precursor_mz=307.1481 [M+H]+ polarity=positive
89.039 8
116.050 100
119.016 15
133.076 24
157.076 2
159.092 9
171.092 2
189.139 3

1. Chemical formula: C16H22N2O2S
2. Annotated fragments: 159.092 C10H11N2+, 133.076 C8H9N2+, 119.016 C4H7O2S+, 116.050 C8H6N+, 89.039 C7H5+
3. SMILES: CC(C)CN(Cc1ccccc1C#N)C1CCS(=O)(=O)C1
4. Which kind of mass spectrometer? Bruker timsTOF Pro 2
5. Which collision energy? 40 eV
6. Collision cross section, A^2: 167.9
